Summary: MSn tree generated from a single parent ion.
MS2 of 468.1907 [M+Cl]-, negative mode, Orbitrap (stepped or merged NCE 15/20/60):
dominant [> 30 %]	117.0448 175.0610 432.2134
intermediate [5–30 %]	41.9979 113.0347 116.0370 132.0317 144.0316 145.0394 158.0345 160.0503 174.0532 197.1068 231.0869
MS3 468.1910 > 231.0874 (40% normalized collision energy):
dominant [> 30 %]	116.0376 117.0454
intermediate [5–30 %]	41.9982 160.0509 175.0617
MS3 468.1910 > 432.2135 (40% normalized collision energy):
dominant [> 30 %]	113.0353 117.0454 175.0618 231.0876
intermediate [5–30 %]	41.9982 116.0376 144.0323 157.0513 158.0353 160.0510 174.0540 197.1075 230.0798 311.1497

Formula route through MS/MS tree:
C23H27ClN7O2- -(ClH)-> C23H26N7O2-
Question: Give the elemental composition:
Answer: C23H27N7O2
Question: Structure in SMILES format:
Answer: n1nnn(-c2ccc(C(=O)NNC(=O)CC)cc2)c1C1(Nc2ccccc2)CCCCC1
